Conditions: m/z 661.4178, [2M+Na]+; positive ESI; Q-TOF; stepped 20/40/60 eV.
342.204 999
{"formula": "C19H29NO3", "fragments": "342.204 C19H29NNaO3+", "rdbe": "6"}
